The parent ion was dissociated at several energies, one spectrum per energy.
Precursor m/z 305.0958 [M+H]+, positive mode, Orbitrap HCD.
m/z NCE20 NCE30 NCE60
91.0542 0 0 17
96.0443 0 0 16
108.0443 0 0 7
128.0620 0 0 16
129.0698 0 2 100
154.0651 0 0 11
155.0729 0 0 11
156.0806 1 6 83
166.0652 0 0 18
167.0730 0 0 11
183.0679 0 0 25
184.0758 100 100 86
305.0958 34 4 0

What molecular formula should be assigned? C15H16N2O3S. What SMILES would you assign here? O=S(=O)(NCc1cccnc1Oc1ccccc1)C1CC1. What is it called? N-[(2-PHENOXYPYRIDIN-3-YL)METHYL]CYCLOPROPANESULFONAMIDE.
